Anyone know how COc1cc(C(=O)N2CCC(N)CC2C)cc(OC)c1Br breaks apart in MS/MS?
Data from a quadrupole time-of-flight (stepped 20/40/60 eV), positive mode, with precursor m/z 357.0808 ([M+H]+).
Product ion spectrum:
78.047	25 [C6H6+]
98.097	20 [C6H12N+]
108.058	66 [C7H8O+]
146.944	29
154.950	133 [C6H4Br+]
156.929	39
169.937	51 [C6H3BrO+]
184.924	88
186.976	87 [C7H8BrO+]
199.948	139 [C7H5BrO2+]
214.971	143 [C8H8BrO2+]
242.966	1000 [C9H8BrO3+]
340.055	67 [C15H19BrNO3+]
357.081	209 [C15H22BrN2O3+]
CCS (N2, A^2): 177.9
